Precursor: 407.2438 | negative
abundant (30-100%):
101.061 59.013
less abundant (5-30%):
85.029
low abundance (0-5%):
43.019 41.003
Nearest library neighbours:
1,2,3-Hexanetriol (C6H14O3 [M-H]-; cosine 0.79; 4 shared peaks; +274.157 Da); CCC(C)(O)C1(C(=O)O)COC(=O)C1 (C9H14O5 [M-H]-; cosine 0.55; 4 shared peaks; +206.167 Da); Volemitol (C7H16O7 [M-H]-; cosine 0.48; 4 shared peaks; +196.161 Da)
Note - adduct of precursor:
[M-H]-
Neutral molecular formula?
C23H36O6
Key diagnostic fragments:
59.013 = acetate or sugar cross-ring ion
What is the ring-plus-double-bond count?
6
What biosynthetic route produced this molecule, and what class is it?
Polyketides > Cyclic polyketides > Monacolins and Monacolin derivatives
Which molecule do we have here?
Mevinic acid
Translate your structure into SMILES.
CCC(C)C(=O)OC1CCC=C2C=CC(C)C(CCC(O)CC(O)CC(=O)O)C21
Taxa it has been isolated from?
Penicillium javanicum, Penicillium citrinum
Instrument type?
Orbitrap ID-X
Which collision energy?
NCE 60
